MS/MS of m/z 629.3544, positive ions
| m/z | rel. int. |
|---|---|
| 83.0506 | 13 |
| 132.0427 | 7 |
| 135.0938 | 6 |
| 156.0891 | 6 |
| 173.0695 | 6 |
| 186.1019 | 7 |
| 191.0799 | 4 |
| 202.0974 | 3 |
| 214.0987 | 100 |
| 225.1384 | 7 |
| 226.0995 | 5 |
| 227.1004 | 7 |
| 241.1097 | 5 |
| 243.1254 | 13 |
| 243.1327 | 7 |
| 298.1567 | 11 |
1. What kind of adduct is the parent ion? [2M+H]+
2. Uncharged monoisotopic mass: 314.1743
3. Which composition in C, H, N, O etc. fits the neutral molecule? C17H22N4O2
4. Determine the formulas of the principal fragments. 298.1567 C17H20N3O2+; 243.1254 C13H15N4O+; 214.0987 C12H12N3O+; 132.0427 C8H6NO+; 83.0506 C5H7O+
5. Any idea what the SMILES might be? c1(NC(=O)c2cc(C)nn2C2CCOCC2)cccc(CN)c1
6. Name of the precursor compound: N-[3-(aminomethyl)phenyl]-3-methyl-1-(oxan-4-yl)-1H-pyrazole-5-carboxamide
7. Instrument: Bruker timsTOF Pro 2
8. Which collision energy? 60 eV
